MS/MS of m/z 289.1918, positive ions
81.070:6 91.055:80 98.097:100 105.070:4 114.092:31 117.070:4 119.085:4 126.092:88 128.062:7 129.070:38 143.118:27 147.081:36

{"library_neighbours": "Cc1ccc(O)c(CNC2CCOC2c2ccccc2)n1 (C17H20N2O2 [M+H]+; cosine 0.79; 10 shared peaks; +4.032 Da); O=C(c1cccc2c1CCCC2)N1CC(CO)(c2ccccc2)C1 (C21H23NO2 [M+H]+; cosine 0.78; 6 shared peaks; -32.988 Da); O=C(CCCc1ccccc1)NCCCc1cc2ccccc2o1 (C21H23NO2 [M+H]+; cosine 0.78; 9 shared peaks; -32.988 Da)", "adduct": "[M+H]+", "formula": "C17H24N2O2", "smiles": "CC1CCC(C(N)=O)CN1C(=O)CCCc1ccccc1", "name": "6-methyl-1-(4-phenylbutanoyl)piperidine-3-carboxamide", "instrument": "Bruker timsTOF Pro 2", "collision_energy": "40 eV", "ccs": "165.1"}
